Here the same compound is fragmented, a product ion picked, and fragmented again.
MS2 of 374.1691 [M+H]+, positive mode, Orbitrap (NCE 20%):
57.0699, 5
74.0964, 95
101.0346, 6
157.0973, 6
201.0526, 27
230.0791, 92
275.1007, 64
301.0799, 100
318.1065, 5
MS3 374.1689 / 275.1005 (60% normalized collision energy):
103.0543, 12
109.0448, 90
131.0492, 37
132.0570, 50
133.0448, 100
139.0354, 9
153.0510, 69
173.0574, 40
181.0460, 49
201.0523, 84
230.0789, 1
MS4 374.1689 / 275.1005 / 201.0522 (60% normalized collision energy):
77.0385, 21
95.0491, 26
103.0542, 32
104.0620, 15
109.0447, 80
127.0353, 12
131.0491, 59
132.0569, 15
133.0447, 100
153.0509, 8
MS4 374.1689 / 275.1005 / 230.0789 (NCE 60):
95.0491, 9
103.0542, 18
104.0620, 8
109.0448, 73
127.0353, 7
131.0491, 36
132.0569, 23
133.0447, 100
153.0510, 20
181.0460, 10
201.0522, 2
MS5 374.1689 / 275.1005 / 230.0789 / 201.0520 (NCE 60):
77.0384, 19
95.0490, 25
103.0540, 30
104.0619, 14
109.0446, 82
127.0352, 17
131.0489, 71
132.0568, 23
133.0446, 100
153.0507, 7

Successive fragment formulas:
C17H23F3N3O3+, minus C5H9NO gives C12H14F3N2O2+, minus C2H6N2O gives C10H8F3O+
C17H23F3N3O3+, minus C5H9NO gives C12H14F3N2O2+, minus CH3NO gives C11H11F3NO+, minus CH3N gives C10H8F3O+
formula: C17H22F3N3O3
smiles: O1c2ccccc2CC(NCC(=O)NC(=O)NC(C)(C)C)C1C(F)(F)F
